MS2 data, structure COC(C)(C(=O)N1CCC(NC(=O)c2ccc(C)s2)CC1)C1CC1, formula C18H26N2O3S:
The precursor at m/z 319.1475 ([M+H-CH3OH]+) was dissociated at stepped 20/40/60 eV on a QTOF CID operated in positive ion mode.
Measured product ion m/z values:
INTENSE (> 30 %) | 125.0060
MODERATE (5–30 %) | 319.1475 / 95.0492 / 67.0545 / 178.1232 / 97.0108
FAINT (≤ 5 %) | 216.0663 / 251.0857 / 144.0815 / 84.0805
Collision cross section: 177.9
